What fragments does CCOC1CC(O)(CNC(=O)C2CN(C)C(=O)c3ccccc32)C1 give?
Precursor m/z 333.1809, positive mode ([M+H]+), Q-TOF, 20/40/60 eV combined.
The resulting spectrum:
• (82.0655; 18) <C5H8N+>
• (89.0390; 30) <C7H5+>
• (91.0544; 11) <C7H7+>
• (117.0336; 9) <C8H5O+>
• (119.0491; 9) <C8H7O+>
• (134.0603; 17) <C8H8NO+>
• (145.0287; 35) <C9H5O2+>
• (146.0602; 10) <C9H8NO+>
• (160.0766; 49) <C10H10NO+>
• (162.0557; 17) <C9H8NO2+>
• (183.0704; 11)
• (198.0917; 31) <C13H12NO+>
• (216.1026; 18) <C13H14NO2+>
• (226.0867; 92) <C14H12NO2+>
• (244.0968; 14) <C14H14NO3+>
• (269.1291; 31) <C16H17N2O2+>
• (272.1289; 100) <C16H18NO3+>
• (290.1393; 81) <C16H20NO4+>
• (315.1713; 8) <C18H23N2O3+>
• (333.1817; 28) <C18H25N2O4+>
Collision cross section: 178.3
